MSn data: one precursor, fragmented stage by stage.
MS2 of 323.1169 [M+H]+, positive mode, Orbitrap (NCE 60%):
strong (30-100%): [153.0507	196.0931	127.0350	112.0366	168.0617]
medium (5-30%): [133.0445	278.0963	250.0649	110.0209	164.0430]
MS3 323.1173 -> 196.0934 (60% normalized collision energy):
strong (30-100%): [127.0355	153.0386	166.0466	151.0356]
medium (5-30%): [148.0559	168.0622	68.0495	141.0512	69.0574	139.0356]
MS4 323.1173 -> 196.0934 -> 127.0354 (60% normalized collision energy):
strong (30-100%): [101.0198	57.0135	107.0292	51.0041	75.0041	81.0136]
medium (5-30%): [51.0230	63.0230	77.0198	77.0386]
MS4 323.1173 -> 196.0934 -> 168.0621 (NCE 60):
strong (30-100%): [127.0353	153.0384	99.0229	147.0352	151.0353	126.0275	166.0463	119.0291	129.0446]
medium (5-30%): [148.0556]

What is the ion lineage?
C14H16F5N2O+ -(C3H4F3NO)-> C11H12F2N+ -(C4H7N)-> C7H5F2+
C14H16F5N2O+ -(C3H4F3NO)-> C11H12F2N+ -(C2H4)-> C9H8F2N+
{"formula": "C14H15F5N2O", "smiles": "NC1CCC(c2cccc(F)c2F)CN(CC(F)(F)F)C1=O"}
